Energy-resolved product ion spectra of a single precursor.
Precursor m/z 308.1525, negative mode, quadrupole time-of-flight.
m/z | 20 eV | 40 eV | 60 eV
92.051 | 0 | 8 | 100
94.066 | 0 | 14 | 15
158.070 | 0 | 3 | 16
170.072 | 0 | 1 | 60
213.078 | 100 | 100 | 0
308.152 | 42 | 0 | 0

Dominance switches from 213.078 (C11H9N4O-) to 92.051 (C6H6N-) across the collision energy range.
adduct: [M-H]-
formula: C17H19N5O
smiles: N#CC1(C(=O)NCCc2nc(-c3ccccc3)n[nH]2)CCCC1
name: 1-cyano-N-[2-(3-phenyl-1H-1,2,4-triazol-5-yl)ethyl]cyclopentane-1-carboxamide
